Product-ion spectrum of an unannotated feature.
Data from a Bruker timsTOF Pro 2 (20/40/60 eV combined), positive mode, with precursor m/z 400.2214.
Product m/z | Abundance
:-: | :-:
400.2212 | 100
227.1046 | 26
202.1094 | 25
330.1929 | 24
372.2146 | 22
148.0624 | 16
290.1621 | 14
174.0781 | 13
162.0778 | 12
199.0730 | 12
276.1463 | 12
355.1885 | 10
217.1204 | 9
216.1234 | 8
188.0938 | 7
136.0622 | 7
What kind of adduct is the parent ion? [M+H]+
Molecular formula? C18H25N9O2
Proposed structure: OCC1(Cn2cnc3c(N4CCCC(c5nnn[nH]5)C4)ncnc32)CCOCC1
